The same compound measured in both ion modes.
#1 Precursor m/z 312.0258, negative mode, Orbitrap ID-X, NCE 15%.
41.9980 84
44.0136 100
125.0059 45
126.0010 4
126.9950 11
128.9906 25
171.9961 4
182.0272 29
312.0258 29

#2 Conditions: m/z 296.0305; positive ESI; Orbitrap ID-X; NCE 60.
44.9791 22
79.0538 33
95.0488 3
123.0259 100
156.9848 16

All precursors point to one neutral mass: 313.0331 from 312.0258 as [M-H]-; 313.0338 from 296.0305 as [M+H-H2O]+.
1. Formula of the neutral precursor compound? C14H13ClFNO2S
2. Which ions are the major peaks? from the [M-H]- precursor, 182.0272 C8H8NO2S-; 128.9906 C6H3ClF-; 125.0059 C6H5OS-; 44.0136 CH2NO-; 41.9980 CNO-
3. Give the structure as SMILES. O=C(NCCC(O)c1cccs1)c1c(F)cccc1Cl
